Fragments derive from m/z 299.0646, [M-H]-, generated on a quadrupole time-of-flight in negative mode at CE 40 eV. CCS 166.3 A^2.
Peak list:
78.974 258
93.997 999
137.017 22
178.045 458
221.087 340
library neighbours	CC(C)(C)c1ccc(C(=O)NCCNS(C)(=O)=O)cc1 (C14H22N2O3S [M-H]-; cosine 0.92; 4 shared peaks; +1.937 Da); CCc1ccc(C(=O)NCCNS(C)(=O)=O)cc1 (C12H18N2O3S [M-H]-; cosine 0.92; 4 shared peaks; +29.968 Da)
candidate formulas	C11H16N4O2S2 (+1.4 ppm), C9H15F6O2P (+1.6 ppm), C8H12ClF3N6O (+1.8 ppm), C10H18ClFN2O3S (+2.7 ppm), C16H13FN2OS (-4.6 ppm); 54 CHNOPSFCl formulas within 10 ppm
formula	C11H16N4O2S2
fragments	221.087 C10H13N4S-, 178.045 C8H8N3S-, 93.997 CH4NO2S-
smiles	Cc1nc(NCCNS(C)(=O)=O)c2c(C)csc2n1
name	N-[2-({2,5-dimethylthieno[2,3-d]pyrimidin-4-yl}amino)ethyl]methanesulfonamide
